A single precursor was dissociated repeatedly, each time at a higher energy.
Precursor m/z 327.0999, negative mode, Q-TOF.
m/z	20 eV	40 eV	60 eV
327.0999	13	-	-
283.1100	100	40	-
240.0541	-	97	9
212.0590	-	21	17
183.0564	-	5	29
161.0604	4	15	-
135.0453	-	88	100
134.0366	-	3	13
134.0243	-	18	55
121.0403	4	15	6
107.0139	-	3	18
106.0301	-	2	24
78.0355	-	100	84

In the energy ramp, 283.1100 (C16H15N2O3-) starts as the base peak and 135.0453 (C8H7O2-) ends as it.
Precursor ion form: [M-H]-
Fragmentation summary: 283.1100 C16H15N2O3-, 240.0541 C13H8N2O3-, 161.0604 C10H9O2-, 135.0453 C8H7O2-, 134.0366 C8H6O2-, 134.0243 C7H4NO2-, 121.0403 C6H5N2O-, 107.0139 C6H3O2-
Which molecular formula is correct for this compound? C17H16N2O5
Proposed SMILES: c1nc(C(=O)O)ccc1C(=O)NC(C)c1ccc2c(c1)OCCO2
